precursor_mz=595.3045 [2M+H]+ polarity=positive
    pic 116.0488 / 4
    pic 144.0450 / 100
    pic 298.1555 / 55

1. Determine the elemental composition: C17H19N3O2
2. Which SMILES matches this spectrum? O=C1CCC(NC(=O)c2ccc3cc[nH]c3c2)C2(CCC2)N1
3. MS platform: Bruker timsTOF Pro 2
4. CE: 20/40/60 eV combined
5. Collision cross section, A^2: 242.2
